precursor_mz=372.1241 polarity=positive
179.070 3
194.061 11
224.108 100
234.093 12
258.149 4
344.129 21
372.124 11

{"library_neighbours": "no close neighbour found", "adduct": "[M+H]+", "formula": "C20H18FNO5", "fragments": "344.129 C19H19FNO4+, 234.093 C13H13FNO2+, 224.108 C12H15FNO2+", "rdbe": "12", "smiles": "c1ccc2c(c1)C(=O)N(CC(=O)c1cc(F)ccc1OC)C(=O)C(CC)O2", "instrument": "Orbitrap ID-X", "collision_energy": "15% (normalized)"}
